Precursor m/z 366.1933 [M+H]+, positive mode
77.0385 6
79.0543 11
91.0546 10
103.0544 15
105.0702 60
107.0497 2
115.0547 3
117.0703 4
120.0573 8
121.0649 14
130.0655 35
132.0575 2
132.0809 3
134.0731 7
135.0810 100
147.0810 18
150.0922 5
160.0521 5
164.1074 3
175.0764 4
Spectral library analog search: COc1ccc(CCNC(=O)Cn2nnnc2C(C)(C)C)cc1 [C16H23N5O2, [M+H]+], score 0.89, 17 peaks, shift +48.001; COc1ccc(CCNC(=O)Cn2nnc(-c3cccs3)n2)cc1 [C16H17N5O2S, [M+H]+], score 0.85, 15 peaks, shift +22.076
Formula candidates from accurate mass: C11H25FN9O2P (+2.0 ppm), C20H23N5O2 (+2.3 ppm), C25H23N3 (-8.7 ppm), C13H28N5O5P (+8.8 ppm); 40 CHNOPSFCl formulas within 10 ppm
Best-fit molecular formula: C20H23N5O2
Annotate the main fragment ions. 147.0810 C10H11O+, 135.0810 C9H11O+, 130.0655 C9H8N+, 121.0649 C8H9O+, 105.0702 C8H9+, 103.0544 C8H7+, 91.0546 C7H7+, 79.0543 C6H7+
Which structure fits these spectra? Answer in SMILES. COc1ccc(CCNC(=O)Cn2nnc(Cc3ccc(C)cc3)n2)cc1
Instrument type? Bruker timsTOF Pro 2
CE: 40 eV
Collision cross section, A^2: 185.2
